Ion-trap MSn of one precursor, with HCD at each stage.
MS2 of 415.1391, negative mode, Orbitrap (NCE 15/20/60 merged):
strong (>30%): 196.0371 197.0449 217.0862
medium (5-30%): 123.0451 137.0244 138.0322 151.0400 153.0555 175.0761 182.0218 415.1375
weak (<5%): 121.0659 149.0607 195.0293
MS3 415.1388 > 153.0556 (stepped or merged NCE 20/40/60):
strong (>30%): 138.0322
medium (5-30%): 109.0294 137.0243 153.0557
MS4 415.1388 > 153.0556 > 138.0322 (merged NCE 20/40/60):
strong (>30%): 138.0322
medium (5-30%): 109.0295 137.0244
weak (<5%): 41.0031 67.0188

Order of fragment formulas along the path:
C22H23O8- -(C14H14O5)-> C8H9O3- -(CH3)-> C7H6O3-
What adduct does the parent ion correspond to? [M-H]-. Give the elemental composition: C22H24O8. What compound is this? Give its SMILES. CC=CC1=CC2=C(CO1)C(=O)C(C)(O)C(OC(=O)c1c(O)cc(OC)c(O)c1C)C2.
